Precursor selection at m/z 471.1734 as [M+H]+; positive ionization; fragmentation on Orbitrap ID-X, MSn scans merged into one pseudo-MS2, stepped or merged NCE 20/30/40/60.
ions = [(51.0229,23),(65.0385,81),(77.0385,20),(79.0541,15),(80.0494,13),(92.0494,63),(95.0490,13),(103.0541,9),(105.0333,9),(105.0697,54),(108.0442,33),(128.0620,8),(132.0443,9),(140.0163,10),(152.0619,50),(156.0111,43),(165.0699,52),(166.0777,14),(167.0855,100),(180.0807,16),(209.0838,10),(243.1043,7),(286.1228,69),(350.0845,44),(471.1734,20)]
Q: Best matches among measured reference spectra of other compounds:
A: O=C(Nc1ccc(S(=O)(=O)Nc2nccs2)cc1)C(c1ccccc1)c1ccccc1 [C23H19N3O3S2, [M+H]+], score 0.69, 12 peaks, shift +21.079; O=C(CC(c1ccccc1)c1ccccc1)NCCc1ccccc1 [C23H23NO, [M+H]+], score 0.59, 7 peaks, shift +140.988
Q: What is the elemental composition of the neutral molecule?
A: C28H26N2O3S
Q: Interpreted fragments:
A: 350.0845 C20H16NO3S+; 286.1228 C20H16NO+; 167.0855 C13H11+; 165.0699 C13H9+; 156.0111 C6H6NO2S+; 105.0697 C8H9+; 92.0494 C6H6N+; 77.0385 C6H5+
Q: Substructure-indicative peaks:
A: 77.0385 = phenyl
Q: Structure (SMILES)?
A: c1(CCNS(=O)(=O)c2ccc(NC(=O)C(c3ccccc3)c3ccccc3)cc2)ccccc1
